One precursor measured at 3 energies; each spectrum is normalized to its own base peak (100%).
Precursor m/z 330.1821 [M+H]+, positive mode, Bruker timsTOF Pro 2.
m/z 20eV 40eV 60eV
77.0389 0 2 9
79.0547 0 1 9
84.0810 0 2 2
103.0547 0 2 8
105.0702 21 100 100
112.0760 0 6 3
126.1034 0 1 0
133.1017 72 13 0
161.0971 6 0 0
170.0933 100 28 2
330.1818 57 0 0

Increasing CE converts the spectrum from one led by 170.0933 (C7H12N3O2+) to one led by 105.0702 (C8H9+).
FORMULA	C18H23N3O3
SMILES	C(C)(Cc1ccccc1C)C(=O)N1CCC(c2n[nH]c(=O)o2)CC1
